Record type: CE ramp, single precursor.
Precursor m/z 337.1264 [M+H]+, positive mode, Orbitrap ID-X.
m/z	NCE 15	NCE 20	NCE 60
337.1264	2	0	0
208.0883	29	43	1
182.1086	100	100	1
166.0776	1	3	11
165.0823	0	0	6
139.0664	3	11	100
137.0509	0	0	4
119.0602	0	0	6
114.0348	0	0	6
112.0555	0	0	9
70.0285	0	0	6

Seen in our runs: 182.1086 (C9H13FN3+) tops the low-energy scan, 139.0664 (C7H8FN2+) tops the high-energy scan.
{"fragments": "208.0883 C10H11FN3O+; 182.1086 C9H13FN3+; 166.0776 C8H9FN3+; 139.0664 C7H8FN2+", "formula": "C16H15F3N4O", "smiles": "O=C(Nc1cc(F)cc(F)c1)N1CCN(c2ncccc2F)CC1"}
